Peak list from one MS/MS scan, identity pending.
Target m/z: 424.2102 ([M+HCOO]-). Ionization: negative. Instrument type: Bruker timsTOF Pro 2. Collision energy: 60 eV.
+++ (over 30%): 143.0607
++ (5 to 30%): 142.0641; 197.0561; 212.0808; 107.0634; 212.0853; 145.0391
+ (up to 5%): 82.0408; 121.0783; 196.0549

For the [M+HCOO]- case the neutral comes to 424.2102 - 44.9982 = 379.2120 Da.
There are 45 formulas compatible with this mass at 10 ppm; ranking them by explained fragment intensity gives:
C20H25N7O -0.2 ppm, 100%
C12H29N9O3S +1.6 ppm, 100%
C18H30N5O2P -4.5 ppm, 100%
Parsimony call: C20H25N7O (-0.2 ppm, RDBE 12) beats C12H29N9O3S, which covers the fragments equally but needs more heteroatom kinds.
Product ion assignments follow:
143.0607 C9H7N2-, loss of C12H19N5O3
121.0783 C7H9N2-, loss of C14H17N5O3
107.0634 C6H7N2-, loss of C15H19N5O3
82.0408 C3H4N3-, loss of C18H22N4O3
Structural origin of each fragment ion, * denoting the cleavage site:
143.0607 *c1ccc(-n2cccn2)cc1
82.0408 *c1nncn1C
The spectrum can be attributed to 4-(4-methyl-4H-1,2,4-triazol-3-yl)-N-{1-[4-(1H-pyrazol-1-yl)phenyl]ethyl}piperidine-1-carboxamide, C20H25N7O, CC(NC(=O)N1CCC(c2nncn2C)CC1)c1ccc(-n2cccn2)cc1.
